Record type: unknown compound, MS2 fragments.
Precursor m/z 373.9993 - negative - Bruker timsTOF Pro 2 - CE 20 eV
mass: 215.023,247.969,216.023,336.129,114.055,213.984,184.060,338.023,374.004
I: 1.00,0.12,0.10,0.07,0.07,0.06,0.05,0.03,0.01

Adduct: [M-H]-
Precursor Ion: C13H13Cl2F3NO2S-
Fragments: 338.023 C13H12ClF3NO2S-; 184.060 C6H9F3NO2-; 114.055 C5H8NO2-
Neutral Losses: ClH (hydrogen chloride) to 338.023
Formula: C13H14Cl2F3NO2S
Rdbe: 5
Groups: amide; alcohol; thioether; benzene ring; trifluoromethyl; aryl chloride
Smiles: O=C(CSCc1ccc(Cl)cc1Cl)NCCC(O)C(F)(F)F
Name: 2-{[(2,4-dichlorophenyl)methyl]sulfanyl}-N-(4,4,4-trifluoro-3-hydroxybutyl)acetamide
